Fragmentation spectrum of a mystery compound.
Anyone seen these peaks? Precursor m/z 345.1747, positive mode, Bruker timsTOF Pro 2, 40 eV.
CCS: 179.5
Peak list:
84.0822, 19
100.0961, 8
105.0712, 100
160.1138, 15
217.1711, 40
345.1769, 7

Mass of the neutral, [M+H]+ basis: 345.1747 - 1.0073 = 344.1674 Da
Taking C18H24N4OS from the 50 candidates at 10 ppm (+1.0 ppm error, RDBE 9).
Explained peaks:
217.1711 C14H21N2+, loss of C4H4N2OS
105.0712 C8H9+, loss of C10H16N4OS
84.0822 C5H10N+, loss of C13H15N3OS
Bond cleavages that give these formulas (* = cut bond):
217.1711 *CN1CCCN(Cc2ccccc2C)CC1
105.0712 *Cc1ccccc1C
Correct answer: Cc1ccccc1CN1CCCN(CC(=O)Nc2nccs2)CC1 with formula C18H24N4OS
